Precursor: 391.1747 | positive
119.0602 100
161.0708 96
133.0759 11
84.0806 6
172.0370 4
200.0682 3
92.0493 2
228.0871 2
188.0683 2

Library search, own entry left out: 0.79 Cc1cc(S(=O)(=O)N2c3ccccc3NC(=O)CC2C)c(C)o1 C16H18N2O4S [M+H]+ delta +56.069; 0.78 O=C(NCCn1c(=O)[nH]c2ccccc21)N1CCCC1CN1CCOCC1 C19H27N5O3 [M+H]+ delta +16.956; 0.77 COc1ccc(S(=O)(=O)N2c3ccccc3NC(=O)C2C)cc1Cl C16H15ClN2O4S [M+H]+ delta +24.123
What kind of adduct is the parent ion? [M+H]+
From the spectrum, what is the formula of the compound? C20H21F3N4O
Peak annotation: 172.0370 C8H5F3N+; 161.0708 C9H9N2O+; 133.0759 C8H9N2+; 119.0602 C7H7N2+; 84.0806 C5H10N+
Identity: Flibanserin
Structure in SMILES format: O=c1[nH]c2ccccc2n1CCN1CCN(c2cccc(C(F)(F)F)c2)CC1
Instrument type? Orbitrap ID-X
Collision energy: 60% (normalized)
